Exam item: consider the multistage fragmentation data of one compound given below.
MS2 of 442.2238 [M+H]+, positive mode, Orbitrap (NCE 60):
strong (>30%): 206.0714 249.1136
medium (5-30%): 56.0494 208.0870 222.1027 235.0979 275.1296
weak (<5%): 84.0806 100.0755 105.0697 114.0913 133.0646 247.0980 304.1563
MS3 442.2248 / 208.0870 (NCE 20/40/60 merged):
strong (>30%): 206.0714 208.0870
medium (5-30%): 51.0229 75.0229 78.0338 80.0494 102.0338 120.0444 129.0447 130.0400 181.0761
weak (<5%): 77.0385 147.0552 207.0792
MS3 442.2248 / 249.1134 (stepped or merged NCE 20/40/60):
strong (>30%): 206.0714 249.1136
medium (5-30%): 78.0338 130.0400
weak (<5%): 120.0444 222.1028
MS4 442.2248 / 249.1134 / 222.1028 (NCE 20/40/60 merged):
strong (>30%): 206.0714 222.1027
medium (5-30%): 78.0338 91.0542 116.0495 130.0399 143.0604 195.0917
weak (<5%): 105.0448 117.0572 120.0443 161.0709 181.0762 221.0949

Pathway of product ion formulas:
C26H28N5O2+, minus C13H18N2O2 gives C13H10N3+
C26H28N5O2+, minus C11H15NO2 gives C15H13N4+, minus CHN gives C14H12N3+
Question: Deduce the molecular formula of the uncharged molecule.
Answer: C26H27N5O2
Question: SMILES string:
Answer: OC(COc1ccccc1)CN1CCN(c2nc(-c3cccnc3)nc3ccccc23)CC1
